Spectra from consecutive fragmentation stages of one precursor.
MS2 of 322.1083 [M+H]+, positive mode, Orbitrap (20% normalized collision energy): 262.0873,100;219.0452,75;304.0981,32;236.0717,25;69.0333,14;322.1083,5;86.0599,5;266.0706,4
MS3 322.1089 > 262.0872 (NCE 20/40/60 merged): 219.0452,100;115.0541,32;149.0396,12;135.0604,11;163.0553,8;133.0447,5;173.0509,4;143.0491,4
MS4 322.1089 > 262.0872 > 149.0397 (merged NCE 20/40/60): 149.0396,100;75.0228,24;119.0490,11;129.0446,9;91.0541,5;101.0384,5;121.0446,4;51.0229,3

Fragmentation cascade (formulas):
C16H17FNO5+ -(C2H4O2)-> C14H13FNO3+
{"formula": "C16H16FNO5", "smiles": "CC(CC(=O)O)NC(=O)c1ccc(COc2ccc(F)cc2)o1"}
